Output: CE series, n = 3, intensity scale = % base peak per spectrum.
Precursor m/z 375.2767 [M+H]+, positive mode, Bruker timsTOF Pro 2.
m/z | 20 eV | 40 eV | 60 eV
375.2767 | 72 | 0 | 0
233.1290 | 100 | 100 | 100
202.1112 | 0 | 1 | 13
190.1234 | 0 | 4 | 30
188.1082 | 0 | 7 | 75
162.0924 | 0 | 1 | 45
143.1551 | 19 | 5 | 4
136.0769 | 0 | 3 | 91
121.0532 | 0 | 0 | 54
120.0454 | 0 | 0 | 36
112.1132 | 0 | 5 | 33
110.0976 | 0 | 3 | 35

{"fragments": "233.1290 C13H17N2O2+, 202.1112 C12H14N2O+, 190.1234 C12H16NO+, 188.1082 C12H14NO+, 162.0924 C10H12NO+, 143.1551 C8H19N2+, 136.0769 C8H10NO+, 120.0454 C7H6NO+", "formula": "C21H34N4O2", "name": "3-{[1-(2-methoxyphenyl)pyrrolidin-3-yl]methyl}-1-methyl-1-[(1-methylpiperidin-3-yl)methyl]urea", "smiles": "COc1ccccc1N1CCC(CNC(=O)N(C)CC2CCCN(C)C2)C1"}
